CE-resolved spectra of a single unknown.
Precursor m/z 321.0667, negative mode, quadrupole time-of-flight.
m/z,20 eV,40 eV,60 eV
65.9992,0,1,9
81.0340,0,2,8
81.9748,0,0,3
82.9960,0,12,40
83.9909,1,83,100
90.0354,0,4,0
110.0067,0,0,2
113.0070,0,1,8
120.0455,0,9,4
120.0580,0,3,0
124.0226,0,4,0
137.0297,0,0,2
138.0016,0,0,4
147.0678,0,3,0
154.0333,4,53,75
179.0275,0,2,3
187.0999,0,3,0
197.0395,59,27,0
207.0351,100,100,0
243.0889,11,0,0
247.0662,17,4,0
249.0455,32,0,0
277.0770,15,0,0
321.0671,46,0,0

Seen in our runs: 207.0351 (C8H7N4OS-) tops the low-energy scan, 83.9909 (C3H2NS-) tops the high-energy scan.
1. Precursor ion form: [M-H]-
2. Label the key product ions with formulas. 277.0770 C12H13N4O2S-; 249.0455 C10H9N4O2S-; 247.0662 C11H11N4OS-; 207.0351 C8H7N4OS-; 197.0395 C8H9N2O2S-; 154.0333 C7H8NOS-; 83.9909 C3H2NS-
3. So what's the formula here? C13H14N4O4S
4. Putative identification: 2-{3-[2-(oxolan-2-yl)-1,3-thiazole-4-amido]-1H-pyrazol-1-yl}acetic acid
5. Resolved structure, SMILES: C(=O)(Nc1ccn(CC(=O)O)n1)c1csc(C2CCCO2)n1
